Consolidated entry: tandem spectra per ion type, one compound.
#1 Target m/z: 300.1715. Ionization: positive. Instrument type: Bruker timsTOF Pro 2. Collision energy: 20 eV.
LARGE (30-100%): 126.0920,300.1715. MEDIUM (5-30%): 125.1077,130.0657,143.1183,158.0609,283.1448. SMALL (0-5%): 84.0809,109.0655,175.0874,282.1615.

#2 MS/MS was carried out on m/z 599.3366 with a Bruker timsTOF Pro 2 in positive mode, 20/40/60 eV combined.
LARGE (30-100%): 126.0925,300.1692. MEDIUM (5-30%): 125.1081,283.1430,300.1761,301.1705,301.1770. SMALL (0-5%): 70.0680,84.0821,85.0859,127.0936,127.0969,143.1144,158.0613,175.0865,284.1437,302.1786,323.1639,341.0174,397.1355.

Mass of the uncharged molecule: 299.1642 from 300.1715 as [M+H]+, 299.1647 from 599.3366 as [2M+H]+.
formula: C17H21N3O2
fragments: from the [M+H]+ precursor, 283.1448 C17H19N2O2+, 158.0609 C10H8NO+, 143.1183 C7H15N2O+, 126.0920 C7H12NO+, 125.1077 C7H13N2+
smiles: CC1(C)NC(=O)CCC1NC(=O)Cc1ccccc1CC#N
